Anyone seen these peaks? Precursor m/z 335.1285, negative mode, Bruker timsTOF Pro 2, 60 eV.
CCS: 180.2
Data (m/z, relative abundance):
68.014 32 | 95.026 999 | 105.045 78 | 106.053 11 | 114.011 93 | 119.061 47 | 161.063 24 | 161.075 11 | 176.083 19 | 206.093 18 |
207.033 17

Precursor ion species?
[M-H]-
Monoisotopic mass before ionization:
336.1353
Molecular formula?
C16H21ClN4O2
Product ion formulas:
119.061 C7H7N2-; 114.011 C5H5ClN-; 105.045 C6H5N2-; 95.026 C4H3N2O-; 68.014 C3H2NO-
Structure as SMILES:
C(c1cc(Cl)cn1C)N(C)C(=O)C1CCCOC1c1cn[nH]c1
